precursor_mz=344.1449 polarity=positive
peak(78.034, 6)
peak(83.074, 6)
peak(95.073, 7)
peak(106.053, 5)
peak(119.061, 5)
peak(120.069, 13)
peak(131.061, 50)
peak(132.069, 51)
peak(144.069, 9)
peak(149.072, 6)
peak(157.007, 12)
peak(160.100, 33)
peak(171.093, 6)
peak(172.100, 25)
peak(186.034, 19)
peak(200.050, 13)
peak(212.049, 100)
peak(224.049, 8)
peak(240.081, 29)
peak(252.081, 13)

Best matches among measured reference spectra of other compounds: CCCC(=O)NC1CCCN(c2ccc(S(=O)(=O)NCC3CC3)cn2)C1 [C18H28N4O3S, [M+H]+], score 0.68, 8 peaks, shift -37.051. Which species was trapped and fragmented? [M+H]+. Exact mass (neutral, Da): 343.1366. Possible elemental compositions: C10H26ClN7S2 (-1.0 ppm), C15H22FN3O3S (+3.0 ppm), C12H21ClF3N5O (-3.1 ppm), C15H17N7O3 (-4.8 ppm), C14H21F4NO4 (-8.9 ppm); 58 CHNOPSFCl formulas within 10 ppm. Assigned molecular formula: C15H22FN3O3S. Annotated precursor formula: C15H23FN3O3S+. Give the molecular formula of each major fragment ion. 224.049 C9H10N3O2S+, 106.053 C6H6N2+, 95.073 C6H9N+, 83.074 C5H9N+. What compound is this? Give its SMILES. O=S(=O)(NCC1CC1)c1ccc(N2CCCC(F)(CO)C2)nc1. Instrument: Bruker timsTOF Pro 2. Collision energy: 60 eV. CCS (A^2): 183.7.
